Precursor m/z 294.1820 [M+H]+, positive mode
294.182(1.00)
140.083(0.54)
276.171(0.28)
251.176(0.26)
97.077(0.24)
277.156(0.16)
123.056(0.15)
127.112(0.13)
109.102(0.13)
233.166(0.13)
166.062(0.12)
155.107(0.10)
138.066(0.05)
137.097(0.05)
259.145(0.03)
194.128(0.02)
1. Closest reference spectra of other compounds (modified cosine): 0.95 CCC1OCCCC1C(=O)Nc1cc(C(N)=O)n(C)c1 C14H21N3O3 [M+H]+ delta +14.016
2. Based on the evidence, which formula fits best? C15H23N3O3
3. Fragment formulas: 276.171 C15H22N3O2+, 251.176 C14H23N2O2+, 140.083 C6H10N3O+
4. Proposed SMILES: CC(C)C1OCCCC1C(=O)Nc1cc(C(N)=O)n(C)c1
5. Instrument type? Bruker timsTOF Pro 2
6. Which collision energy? 20 eV
7. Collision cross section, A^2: 176.4
